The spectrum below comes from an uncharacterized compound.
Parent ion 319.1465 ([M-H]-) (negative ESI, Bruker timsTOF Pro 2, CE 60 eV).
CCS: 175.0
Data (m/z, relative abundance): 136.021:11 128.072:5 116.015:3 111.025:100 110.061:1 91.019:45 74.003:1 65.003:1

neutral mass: 320.1536
precursor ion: C17H20FN2O3-
fragments: 136.021 C7H3FNO-, 111.025 C6H4FO-, 91.019 C6H3O-
formula: C17H21FN2O3
rdbe: 8
groups: amide; phenol; benzene ring; aryl fluoride
smiles: O=C(NC1(C(=O)NCC2CC2)CCCC1)c1c(O)cccc1F
name: N-{1-[(cyclopropylmethyl)carbamoyl]cyclopentyl}-2-fluoro-6-hydroxybenzamide
